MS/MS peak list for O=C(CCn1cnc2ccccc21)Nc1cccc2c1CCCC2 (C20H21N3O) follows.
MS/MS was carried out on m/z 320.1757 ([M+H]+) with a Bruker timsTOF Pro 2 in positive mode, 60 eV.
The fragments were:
**S (>30%)** 131.0731; 130.0664; 146.0974; 129.0703; 156.0815; 91.0549; 128.0606; 119.0618; 132.0472
**M (5-30%)** 144.0816; 132.0812; 117.0591; 118.0650; 106.0655; 145.0881; 174.0924; 127.0549; 115.0550; 116.0623
Ion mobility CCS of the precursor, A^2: 180.9
